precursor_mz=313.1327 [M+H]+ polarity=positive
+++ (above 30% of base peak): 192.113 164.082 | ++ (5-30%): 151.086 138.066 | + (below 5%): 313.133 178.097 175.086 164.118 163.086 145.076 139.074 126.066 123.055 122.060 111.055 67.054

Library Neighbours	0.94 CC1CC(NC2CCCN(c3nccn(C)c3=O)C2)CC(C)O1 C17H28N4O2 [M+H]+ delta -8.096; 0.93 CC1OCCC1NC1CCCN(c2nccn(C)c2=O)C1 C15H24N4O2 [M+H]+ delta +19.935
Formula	C13H20N4O3S
Precursor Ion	C13H21N4O3S+
Fragments	192.113 C10H14N3O+; 164.082 C8H10N3O+; 151.086 C8H11N2O+; 138.066 C6H8N3O+
Groups	sulfonamide, piperidine
Smiles	Cn1ccnc(N2CCCC(NS(=O)(=O)C3CC3)C2)c1=O
Name	N-[1-(4-methyl-3-oxo-3,4-dihydropyrazin-2-yl)piperidin-3-yl]cyclopropanesulfonamide
Instrument	Orbitrap ID-X
Collision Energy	NCE 45
